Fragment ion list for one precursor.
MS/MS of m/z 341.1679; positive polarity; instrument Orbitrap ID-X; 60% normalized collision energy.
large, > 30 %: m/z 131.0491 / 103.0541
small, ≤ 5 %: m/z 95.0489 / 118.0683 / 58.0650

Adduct [M+H]+ -> M = 341.1679 - 1.0073 = 340.1606 Da
Taking C20H24N2OS from the 19 candidates at 5 ppm (-0.9 ppm error, RDBE 10).
Can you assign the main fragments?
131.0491 C9H7O+, loss of C11H18N2S
103.0541 C8H7+, loss of C12H18N2OS
Parts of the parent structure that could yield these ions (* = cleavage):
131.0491 *C(=O)C=Cc1ccccc1
103.0541 *C=Cc1ccccc1
Result: Cinanserin | C20H24N2OS | c1cccc(NC(=O)C=Cc2ccccc2)c1SCCCN(C)C
Stereochemistry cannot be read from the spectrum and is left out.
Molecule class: Cinnamic acids and derivatives / Cinnamic acid amides
